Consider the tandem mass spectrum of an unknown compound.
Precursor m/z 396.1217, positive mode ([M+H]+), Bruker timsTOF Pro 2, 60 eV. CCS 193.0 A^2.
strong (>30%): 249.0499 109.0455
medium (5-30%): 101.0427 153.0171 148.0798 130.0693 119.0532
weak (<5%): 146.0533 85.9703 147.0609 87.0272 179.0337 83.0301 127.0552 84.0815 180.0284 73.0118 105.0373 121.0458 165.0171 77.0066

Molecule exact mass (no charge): 395.1137. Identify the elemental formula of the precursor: C18H23FN3O2S2+. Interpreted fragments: 249.0499 C12H10FN2OS+, 109.0455 C7H6F+, 101.0427 C5H9S+. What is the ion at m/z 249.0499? C12H10FN2OS+. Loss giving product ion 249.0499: C6H13NOS. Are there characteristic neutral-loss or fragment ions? 109.0455 = fluorobenzyl. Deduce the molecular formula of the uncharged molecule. C18H22FN3O2S2. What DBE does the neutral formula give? 9. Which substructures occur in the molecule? urea; benzene ring; thiazole; aryl fluoride. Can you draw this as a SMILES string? Cc1nc(NC(=O)N2CCS(=O)CC(C)C2)sc1Cc1ccccc1F.
